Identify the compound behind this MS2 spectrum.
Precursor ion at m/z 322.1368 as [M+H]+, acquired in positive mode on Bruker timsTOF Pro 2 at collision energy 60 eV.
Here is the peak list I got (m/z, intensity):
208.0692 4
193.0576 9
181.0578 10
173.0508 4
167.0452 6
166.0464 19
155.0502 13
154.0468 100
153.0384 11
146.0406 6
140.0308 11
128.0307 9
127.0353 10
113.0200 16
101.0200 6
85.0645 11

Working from [M+H]+: M = 322.1368 - 1.0073 = 321.1295 Da.
Entry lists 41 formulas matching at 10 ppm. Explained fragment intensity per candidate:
C11H23N5O2S2 +0.6 ppm, 90%
C11H15N9O3 -0.8 ppm, 92%
C16H17F2N3O2 +2.0 ppm, 98%
C10H19N5O7 +3.3 ppm, 88%
C9H14F3N9O +6.8 ppm, 90%
With C16H17F2N3O2, the peak at m/z 173.0508 becomes C10H6FN2+; with C11H15N9O3 it stays unassigned.
Fragment-based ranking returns C16H17F2N3O2; error = +2.0 ppm, RDBE = 9.
Peak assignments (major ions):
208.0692 C10H8F2N3+, loss of C6H10O2
193.0576 C10H7F2N2+, loss of C6H11NO2
181.0578 C9H7F2N2+, loss of C7H11NO2
173.0508 C10H6FN2+, loss of C6H12FNO2
113.0200 C6H3F2+, loss of C10H15N3O2
85.0645 C5H9O+, loss of C11H9F2N3O
Final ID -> Cc1c(NC(=O)C2(C)CCOC2)cnn1-c1ccc(F)cc1F | C16H17F2N3O2
